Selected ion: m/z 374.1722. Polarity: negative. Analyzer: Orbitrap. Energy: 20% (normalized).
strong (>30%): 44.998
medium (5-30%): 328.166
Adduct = [M+HCOO]-
Formula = C18H23N3O3
